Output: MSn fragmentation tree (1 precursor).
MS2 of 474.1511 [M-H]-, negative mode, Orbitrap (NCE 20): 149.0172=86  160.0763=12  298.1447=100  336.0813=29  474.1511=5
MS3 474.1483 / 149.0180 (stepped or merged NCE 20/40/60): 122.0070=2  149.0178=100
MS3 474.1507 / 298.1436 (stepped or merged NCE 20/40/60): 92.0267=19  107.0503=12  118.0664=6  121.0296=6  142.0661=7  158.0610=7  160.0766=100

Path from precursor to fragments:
C26H24N3O4S-, minus C19H19NO4 gives C7H5N2S-
C26H24N3O4S-, minus C8H4N2OS gives C18H20NO3-
formula: C26H25N3O4S
name: N-(1,3-BENZOTHIAZOL-2-YL)-4-(2,4-DIMETHOXYPHENYL)-2-METHYL-5-OXO-1,4,5,6,7,8-HEXAHYDROQUINOLINE-3-CARBOXAMIDE
smiles: COc1ccc(C2C(C(=O)Nc3nc4ccccc4s3)=C(C)NC3=C2C(=O)CCC3)c(OC)c1
